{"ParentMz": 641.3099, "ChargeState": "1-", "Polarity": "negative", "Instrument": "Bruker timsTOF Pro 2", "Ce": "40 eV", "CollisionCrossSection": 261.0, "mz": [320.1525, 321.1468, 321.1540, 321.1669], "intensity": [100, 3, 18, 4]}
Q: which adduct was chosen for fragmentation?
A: [2M-H]-
Q: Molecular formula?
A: C18H19N5O
Q: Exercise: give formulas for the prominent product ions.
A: 320.1525 C18H18N5O-
